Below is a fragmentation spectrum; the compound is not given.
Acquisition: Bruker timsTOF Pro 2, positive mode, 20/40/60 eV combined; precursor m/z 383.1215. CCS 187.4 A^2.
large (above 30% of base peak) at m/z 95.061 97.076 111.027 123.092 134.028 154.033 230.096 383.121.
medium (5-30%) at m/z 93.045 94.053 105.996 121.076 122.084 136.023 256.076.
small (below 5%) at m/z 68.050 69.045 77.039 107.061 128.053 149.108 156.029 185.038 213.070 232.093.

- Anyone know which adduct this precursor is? [M+H]+
- Neutral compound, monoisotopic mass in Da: 382.1133
- What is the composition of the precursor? C16H23N4O3S2+
- Which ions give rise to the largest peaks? 230.096 C9H16N3O2S+; 134.028 C4H8NO2S+; 123.092 C7H11N2+
- Note: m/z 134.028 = C4H8NO2S+
- What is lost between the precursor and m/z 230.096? C7H7NOS
- Which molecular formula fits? C16H22N4O3S2
- Compute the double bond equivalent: 8
- Anyone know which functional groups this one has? urea, thiophene, pyrazole
- Record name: 3-(1-ethyl-1H-pyrazol-4-yl)-1,1-dioxo-N-[2-(thiophen-3-yl)ethyl]-1lambda6-thiomorpholine-4-carboxamide
- What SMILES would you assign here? CCn1cc(C2CS(=O)(=O)CCN2C(=O)NCCc2ccsc2)cn1
